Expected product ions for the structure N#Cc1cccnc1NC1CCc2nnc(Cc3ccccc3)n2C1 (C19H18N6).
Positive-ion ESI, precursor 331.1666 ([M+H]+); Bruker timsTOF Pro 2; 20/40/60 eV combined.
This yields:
{331.1671[100%],212.1186[26%],134.0714[26%],158.0716[15%],91.0543[13%],132.0564[9%],103.0292[6%],172.0874[5%],186.1030[5%],184.0870[4%],105.0447[4%],78.0337[4%]}
CCS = 181.3
